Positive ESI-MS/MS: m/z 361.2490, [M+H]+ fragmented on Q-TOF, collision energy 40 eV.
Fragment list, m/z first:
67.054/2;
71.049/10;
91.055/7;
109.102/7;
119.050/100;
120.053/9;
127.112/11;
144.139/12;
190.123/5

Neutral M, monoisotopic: 360.2413
Peak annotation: 190.123 C12H16NO+, 144.139 C8H18NO+, 127.112 C8H15O+, 119.050 C8H7O+, 109.102 C8H13+, 91.055 C7H7+, 71.049 C4H7O+
Which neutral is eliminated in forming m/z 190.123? C9H17NO2
Molecular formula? C21H32N2O3
Functional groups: amide; benzene ring
Predicted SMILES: Cc1ccc(C(=O)NC(C(=O)NC(C)CCC2CCCO2)C(C)C)cc1
Structure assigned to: 3-methyl-2-[(4-methylphenyl)formamido]-N-[4-(oxolan-2-yl)butan-2-yl]butanamide
